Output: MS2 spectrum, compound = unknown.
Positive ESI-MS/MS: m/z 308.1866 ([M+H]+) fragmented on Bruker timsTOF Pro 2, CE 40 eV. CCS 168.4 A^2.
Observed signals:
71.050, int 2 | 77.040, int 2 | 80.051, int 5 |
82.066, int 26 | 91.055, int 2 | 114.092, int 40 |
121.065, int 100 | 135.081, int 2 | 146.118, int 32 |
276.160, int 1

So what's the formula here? C17H25NO4
2D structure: COCC1CC(OC)CN1C(=O)CCc1ccc(OC)cc1
